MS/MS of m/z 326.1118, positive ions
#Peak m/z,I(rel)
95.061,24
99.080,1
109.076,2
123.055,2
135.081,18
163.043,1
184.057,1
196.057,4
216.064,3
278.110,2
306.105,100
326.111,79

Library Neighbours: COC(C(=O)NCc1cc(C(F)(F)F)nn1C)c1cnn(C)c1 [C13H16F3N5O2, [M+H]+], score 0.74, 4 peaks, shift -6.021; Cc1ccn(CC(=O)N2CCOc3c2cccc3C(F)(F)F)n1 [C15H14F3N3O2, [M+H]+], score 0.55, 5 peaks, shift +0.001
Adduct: [M+H]+
Neutral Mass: 325.1038
Formula: C15H14F3N3O2
Smiles: Cc1ccn(CC(=O)N2CCOc3ccc(C(F)(F)F)cc32)n1
Instrument: Bruker timsTOF Pro 2
Collision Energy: 20 eV
Ccs: 170.3
